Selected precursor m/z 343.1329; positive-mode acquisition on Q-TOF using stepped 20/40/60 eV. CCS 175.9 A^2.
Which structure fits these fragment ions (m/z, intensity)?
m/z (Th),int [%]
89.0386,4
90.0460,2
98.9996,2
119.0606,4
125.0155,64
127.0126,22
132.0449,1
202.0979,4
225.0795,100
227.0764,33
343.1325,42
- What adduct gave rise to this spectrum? [M+H]+
- Which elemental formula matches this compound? C18H19ClN4O
- What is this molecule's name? 3-[3-(1H-1,3-benzodiazol-1-yl)propyl]-1-[(2-chlorophenyl)methyl]urea
- Putative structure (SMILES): O=C(NCCCn1cnc2ccccc21)NCc1ccccc1Cl
